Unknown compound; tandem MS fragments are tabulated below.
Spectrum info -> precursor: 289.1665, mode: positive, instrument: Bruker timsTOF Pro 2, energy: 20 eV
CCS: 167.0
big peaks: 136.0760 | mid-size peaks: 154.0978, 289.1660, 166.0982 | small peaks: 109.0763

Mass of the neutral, [M+H]+ basis: 289.1665 - 1.0073 = 288.1592 Da
Elemental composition C15H20N4O2 (+2.1 ppm, RDBE 8), picked from 15 formulas within 10 ppm.
Taking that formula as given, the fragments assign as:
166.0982 C8H12N3O+, loss of C7H9NO
154.0978 C7H12N3O+, loss of C8H9NO
136.0760 C8H10NO+, loss of C7H11N3O
Interpreted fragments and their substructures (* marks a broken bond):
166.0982 *CNC(=O)Cn1nc(C)cc1C
154.0978 *NC(=O)Cn1nc(C)cc1C
136.0760 *Cc1c(C)cc(C)[nH]c1=O
Hit: 2-(3,5-dimethyl-1H-pyrazol-1-yl)-N-[(4,6-dimethyl-2-oxo-1,2-dihydropyridin-3-yl)methyl]acetamide, C15H20N4O2, Cc1cc(C)n(CC(=O)NCc2c(C)cc(C)[nH]c2=O)n1
